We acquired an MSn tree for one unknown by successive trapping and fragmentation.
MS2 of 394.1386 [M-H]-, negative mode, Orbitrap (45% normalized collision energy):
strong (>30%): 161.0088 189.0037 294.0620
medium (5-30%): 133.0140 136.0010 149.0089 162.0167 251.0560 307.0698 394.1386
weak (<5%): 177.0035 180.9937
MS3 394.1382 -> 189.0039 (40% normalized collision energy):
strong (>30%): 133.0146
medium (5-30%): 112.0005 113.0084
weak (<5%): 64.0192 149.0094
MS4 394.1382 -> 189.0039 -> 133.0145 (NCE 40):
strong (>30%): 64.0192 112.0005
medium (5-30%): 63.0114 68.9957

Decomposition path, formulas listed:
C19H19F3N3O3- -(C12H17N2O)-> C7H2F3NO2- -(C2O2)-> C5H2F3N-
FORMULA: C19H20F3N3O3
SMILES: O=C(NC(CN1CCOCC1)c1ccccc1)c1cc(C(F)(F)F)c[nH]c1=O
